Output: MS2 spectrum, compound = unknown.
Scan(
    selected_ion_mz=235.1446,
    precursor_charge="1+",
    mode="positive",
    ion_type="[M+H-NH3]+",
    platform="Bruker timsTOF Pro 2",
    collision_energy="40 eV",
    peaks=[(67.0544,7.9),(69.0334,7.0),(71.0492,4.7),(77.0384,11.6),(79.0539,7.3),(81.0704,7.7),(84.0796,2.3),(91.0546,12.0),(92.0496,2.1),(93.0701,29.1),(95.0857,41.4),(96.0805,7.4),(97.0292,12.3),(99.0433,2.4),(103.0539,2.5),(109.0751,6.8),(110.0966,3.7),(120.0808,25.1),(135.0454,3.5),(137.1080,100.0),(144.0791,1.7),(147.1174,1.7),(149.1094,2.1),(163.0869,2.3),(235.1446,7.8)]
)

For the [M+H-NH3]+ case the neutral comes to 235.1446 + 16.0193 = 251.1639 Da.
Considering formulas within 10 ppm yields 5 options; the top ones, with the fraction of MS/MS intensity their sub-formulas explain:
C13H21N3O2 +2.0 ppm, 99%
C10H22FN3O3 -2.6 ppm, 31%
C11H26NO3P -4.6 ppm, 58%
C12H26ClNO2 -5.3 ppm, 3%
C8H22ClN7 +5.4 ppm, 32%
The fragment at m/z 96.0805 argues against C11H26NO3P, since only C13H21N3O2 gives a fit, namely C6H10N+.
Fragments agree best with C13H21N3O2, which has 5 rings plus double bonds and a +2.0 ppm error.
Fragment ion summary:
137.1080 C8H13N2+, loss of C5H6O2
109.0751 C6H9N2+, loss of C7H10O2
96.0805 C6H10N+, loss of C7H9NO2
95.0857 C7H11+, loss of C6H8N2O2
93.0701 C7H9+, loss of C6H10N2O2
81.0704 C6H9+, loss of C7H10N2O2
79.0539 C6H7+, loss of C7H12N2O2
69.0334 C4H5O+, loss of C9H14N2O
67.0544 C5H7+, loss of C8H12N2O2
Candidate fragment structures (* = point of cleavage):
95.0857 *C1(*)CCCCCC1
93.0701 *C1(*)CCCCCC1
81.0704 *CCCCCC*
69.0334 *C1CCOC1
Identified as 1-[5-(oxolan-3-yl)-1,2,4-oxadiazol-3-yl]cycloheptan-1-amine (C13H21N3O2); SMILES: NC1(c2noc(C3CCOC3)n2)CCCCCC1
